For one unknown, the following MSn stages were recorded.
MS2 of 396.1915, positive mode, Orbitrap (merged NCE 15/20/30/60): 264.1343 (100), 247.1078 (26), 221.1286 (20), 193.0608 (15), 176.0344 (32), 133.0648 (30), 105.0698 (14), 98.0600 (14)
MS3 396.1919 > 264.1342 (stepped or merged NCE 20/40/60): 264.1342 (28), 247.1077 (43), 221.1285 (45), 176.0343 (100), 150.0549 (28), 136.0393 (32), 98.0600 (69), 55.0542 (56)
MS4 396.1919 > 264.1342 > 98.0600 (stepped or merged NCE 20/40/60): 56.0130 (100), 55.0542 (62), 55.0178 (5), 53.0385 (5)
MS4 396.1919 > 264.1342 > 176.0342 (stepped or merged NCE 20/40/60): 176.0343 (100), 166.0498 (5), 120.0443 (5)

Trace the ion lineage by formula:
C22H26N3O4+ -(C9H8O)-> C13H18N3O3+ -(C8H10N2O2)-> C5H8NO+
C22H26N3O4+ -(C9H8O)-> C13H18N3O3+ -(C4H12N2)-> C9H6NO3+
{"adduct": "[M+H]+", "formula": "C22H25N3O4", "smiles": "c12ccccc1C(NC(=O)Nc1cc(C(=O)N3CCCC3)ccc1OC)C(O)C2"}
